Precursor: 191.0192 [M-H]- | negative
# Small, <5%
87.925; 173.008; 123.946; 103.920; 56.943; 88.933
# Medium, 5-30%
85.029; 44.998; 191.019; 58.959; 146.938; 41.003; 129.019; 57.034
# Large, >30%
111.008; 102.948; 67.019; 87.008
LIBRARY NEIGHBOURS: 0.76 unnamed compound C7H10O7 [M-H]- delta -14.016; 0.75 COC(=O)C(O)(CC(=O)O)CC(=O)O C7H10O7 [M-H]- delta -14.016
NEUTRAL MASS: 192.0270
FORMULA: C6H8O7
RDBE: 3
NAME: citric acid
SMILES: O=C(O)CC(O)(CC(=O)O)C(=O)O
REPORTED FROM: Caenorhabditis elegans, Aronia melanocarpa, Vaccinium macrocarpon, Punica granatum and others
INSTRUMENT: Orbitrap ID-X, MSn scans merged into one pseudo-MS2
COLLISION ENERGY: NCE 20/30/40/60 merged
